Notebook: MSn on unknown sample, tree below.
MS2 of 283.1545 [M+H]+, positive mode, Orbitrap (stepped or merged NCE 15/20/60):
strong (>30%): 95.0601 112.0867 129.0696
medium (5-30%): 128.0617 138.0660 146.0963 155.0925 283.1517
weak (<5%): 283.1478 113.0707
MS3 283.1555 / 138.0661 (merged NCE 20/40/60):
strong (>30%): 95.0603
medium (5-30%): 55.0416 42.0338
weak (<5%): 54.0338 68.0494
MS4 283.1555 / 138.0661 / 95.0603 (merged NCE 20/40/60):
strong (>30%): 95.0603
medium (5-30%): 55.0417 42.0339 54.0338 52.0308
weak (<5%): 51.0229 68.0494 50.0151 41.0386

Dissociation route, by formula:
C16H19N4O+, minus C10H11N gives C6H8N3O+, minus CHNO gives C5H7N2+
Suggest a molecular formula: C16H18N4O. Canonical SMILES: Cn1ccc(CNC(=O)N2C3CCC2c2ccccc23)n1.
